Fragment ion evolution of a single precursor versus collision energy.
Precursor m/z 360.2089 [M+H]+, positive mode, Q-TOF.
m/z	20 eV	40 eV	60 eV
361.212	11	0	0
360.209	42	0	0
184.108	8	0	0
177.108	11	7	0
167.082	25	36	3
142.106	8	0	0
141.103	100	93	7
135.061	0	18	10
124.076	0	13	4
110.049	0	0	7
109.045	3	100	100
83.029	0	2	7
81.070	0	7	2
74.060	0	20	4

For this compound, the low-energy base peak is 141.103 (C7H13N2O+) and the high-energy base peak is 109.045 (C7H6F+).
1. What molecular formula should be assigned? C20H26FN3O2
2. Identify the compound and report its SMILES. O=C(NC1CN(C(=O)NC(c2ccccc2F)C2CCCC2)C1)C1CC1
